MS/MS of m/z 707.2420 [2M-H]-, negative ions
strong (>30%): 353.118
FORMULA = C16H22N2O5S
INSTRUMENT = Bruker timsTOF Pro 2
COLLISION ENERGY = 40 eV
CCS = 246.1
